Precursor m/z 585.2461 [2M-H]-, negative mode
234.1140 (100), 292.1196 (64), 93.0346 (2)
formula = C15H19NO5
fragments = 292.1196 C15H18NO5-, 234.1140 C13H16NO3-
rdbe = 7
smiles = COC1CCCC1NC(=O)c1ccc(OCC(=O)O)cc1
instrument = Bruker timsTOF Pro 2
collision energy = 20/40/60 eV combined
ccs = 227.4
